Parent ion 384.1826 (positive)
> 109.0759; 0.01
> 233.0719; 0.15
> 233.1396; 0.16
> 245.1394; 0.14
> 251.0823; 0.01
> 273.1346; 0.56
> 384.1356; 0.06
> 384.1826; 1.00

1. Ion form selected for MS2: [M+H]+
2. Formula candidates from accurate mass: C12H26FN7O4S (+0.6 ppm), C20H22FN5O2 (-1.1 ppm), C14H27ClF5N3O (-2.5 ppm), C17H28F3NO3S (+2.9 ppm), C15H31ClN3O4P (+3.3 ppm); 32 CHNOPSFCl formulas within 5 ppm
3. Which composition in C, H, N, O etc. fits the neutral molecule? C20H22FN5O2
4. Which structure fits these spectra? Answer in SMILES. CCCc1cc(=O)n(CC(=O)Nc2cccc(F)c2)c(-n2nc(C)cc2C)n1
5. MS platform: Orbitrap ID-X
6. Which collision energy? NCE 20%
